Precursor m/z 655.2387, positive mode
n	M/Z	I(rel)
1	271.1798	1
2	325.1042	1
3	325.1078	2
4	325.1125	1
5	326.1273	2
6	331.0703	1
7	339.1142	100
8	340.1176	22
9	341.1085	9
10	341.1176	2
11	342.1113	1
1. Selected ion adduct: [2M+Na]+
2. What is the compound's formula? C17H20N2O2S
3. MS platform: Bruker timsTOF Pro 2
4. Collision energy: 40 eV
5. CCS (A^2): 250.2
